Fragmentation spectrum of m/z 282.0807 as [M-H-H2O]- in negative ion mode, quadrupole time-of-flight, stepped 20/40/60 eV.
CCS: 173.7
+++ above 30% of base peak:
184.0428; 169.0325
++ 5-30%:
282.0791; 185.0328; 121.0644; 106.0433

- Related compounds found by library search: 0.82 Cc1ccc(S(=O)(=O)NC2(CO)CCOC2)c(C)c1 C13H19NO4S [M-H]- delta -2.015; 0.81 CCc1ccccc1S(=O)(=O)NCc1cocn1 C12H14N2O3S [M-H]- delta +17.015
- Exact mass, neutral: 301.0984
- Candidate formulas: C13H19NO5S (+0.5 ppm), C10H20FNO6S (-3.3 ppm), C11H16FN5O2S (-7.7 ppm), C19H12FN3 (-9.9 ppm); 38 CHNOPSFCl formulas within 10 ppm
- Formula: C13H19NO5S
- What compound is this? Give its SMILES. COc1cc(C)c(S(=O)(=O)N(C)C(C)C(=O)O)cc1C
